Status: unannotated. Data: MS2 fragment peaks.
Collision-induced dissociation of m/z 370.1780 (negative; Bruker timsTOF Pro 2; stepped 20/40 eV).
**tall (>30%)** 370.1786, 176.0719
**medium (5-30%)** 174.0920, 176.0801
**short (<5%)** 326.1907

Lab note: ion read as [M-H]-, so M = 370.1780 + 1.0073 = 371.1853 Da.
Note: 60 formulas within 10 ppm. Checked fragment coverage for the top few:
C13H25N9O2S +0.2 ppm, 100%
C17H26FN3O5 -1.0 ppm, 100%
C20H25N3O4 +2.1 ppm, 100%
C10H23F6N7O -4.2 ppm, 99%
Result: C20H25N3O4 (+2.1 ppm, RDBE 10). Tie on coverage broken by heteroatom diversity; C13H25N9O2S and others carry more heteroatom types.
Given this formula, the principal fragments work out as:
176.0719 C10H10NO2-, loss of C10H14N2O2
174.0920 C11H12NO-, loss of C9H12N2O3
Putative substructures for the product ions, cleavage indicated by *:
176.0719 *N1Cc2ccccc2CC1C(=O)O
174.0920 *CC(=O)N1Cc2ccccc2CC1*
These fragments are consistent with 2-[4-(3-tert-butyl-1,2,4-oxadiazol-5-yl)butanoyl]-1,2,3,4-tetrahydroisoquinoline-3-carboxylic acid, C20H25N3O4 (CC(C)(C)c1noc(CCCC(=O)N2Cc3ccccc3CC2C(=O)O)n1).
